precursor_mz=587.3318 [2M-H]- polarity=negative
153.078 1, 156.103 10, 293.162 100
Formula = C14H22N4O3
Fragments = 293.162 C14H21N4O3-; 156.103 C8H14NO2-
Name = 2-[4-(1H-1,2,4-triazol-1-yl)butanamido]cycloheptane-1-carboxylic acid
Smiles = O=C(CCCn1cncn1)NC1CCCCCC1C(=O)O
Instrument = Bruker timsTOF Pro 2
Collision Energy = 40 eV
Ccs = 241.9
